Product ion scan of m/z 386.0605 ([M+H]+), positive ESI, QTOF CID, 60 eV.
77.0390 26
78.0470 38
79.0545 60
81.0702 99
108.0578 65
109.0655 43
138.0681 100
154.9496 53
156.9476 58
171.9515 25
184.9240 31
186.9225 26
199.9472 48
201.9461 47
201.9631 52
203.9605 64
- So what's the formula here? C16H20BrNO5
- Structure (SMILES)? COc1cc(C(=O)NC2CCC(C(=O)O)CC2)cc(OC)c1Br
